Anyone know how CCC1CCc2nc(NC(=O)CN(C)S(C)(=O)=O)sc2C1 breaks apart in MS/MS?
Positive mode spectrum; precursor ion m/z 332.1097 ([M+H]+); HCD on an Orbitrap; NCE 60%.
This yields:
44.0493:100[C2H6N+] 78.9845:3[CH3O2S+] 79.0538:3 107.0852:3 122.0267:50[C3H8NO2S+] 126.0243:3[C5H6N2S+] 127.0322:6[C5H7N2S+] 139.0322:13[C6H7N2S+] 168.0840:8[C9H14NS+] 182.0874:2[C9H14N2S+] 183.0949:77[C9H15N2S+] 195.0949:47[C10H15N2S+] 209.0743:20[C10H13N2OS+]
